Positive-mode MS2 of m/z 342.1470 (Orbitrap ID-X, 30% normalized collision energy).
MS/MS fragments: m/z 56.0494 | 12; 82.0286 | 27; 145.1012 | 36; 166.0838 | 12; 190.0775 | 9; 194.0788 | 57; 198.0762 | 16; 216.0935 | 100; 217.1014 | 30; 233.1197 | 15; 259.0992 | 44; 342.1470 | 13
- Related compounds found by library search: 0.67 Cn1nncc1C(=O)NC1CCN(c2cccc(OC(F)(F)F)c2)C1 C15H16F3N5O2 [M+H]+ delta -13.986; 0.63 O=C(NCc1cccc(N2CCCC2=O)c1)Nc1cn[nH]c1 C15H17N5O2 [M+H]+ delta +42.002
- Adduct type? [M+H]+
- How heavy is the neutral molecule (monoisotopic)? 341.1400
- Which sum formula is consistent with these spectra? C16H16FN7O
- Looking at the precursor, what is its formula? C16H17FN7O+
- Main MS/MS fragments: 259.0992 C13H12FN4O+, 233.1197 C12H14FN4+, 216.0935 C12H11FN3+, 82.0286 C4H4NO+, 56.0494 C3H6N+
- Count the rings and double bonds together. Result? 12
- What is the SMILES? c1(-c2nnc3n2CC(NC(=O)c2cnnn2C)CC3)ccc(F)cc1
